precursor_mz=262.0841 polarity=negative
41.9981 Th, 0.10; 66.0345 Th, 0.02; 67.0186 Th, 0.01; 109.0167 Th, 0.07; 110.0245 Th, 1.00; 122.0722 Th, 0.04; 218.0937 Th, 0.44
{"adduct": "[M-H]-", "formula": "C12H13N3O4", "fragments": "218.0937 C11H12N3O2-; 122.0722 C6H8N3-; 110.0245 C5H4NO2-; 109.0167 C5H3NO2-; 41.9981 CNO-", "neutral_losses": "CO2 (carbon dioxide) to 218.0937", "smiles": "Cc1c(CNC(=O)c2ccc(C(=O)O)o2)cnn1C", "instrument": "Orbitrap ID-X", "collision_energy": "NCE 20%"}
